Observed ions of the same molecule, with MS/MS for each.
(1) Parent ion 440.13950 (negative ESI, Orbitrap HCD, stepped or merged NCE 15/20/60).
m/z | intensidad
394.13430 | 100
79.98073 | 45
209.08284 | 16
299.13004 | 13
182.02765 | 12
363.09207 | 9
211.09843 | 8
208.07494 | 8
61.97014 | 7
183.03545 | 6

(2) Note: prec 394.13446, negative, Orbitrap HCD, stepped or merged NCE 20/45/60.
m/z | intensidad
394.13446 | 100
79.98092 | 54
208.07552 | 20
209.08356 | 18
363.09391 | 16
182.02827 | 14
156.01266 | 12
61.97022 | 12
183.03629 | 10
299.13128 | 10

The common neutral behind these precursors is 395.1413 from 440.13950 as [M+HCOO]-, 395.1417 from 394.13446 as [M-H]-.
{"formula": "C20H21N5O2S", "fragments": "from the [M-H]- precursor, 363.09391 C19H15N4O2S-, 209.08356 C12H9N4-, 182.02827 C8H8NO2S-, 156.01266 C6H6NO2S-, 79.98092 H2NO2S-", "smiles": "CC(Nc1nc(-c2cccnc2)nc2c1CCC2)c1cccc(S(N)(=O)=O)c1"}
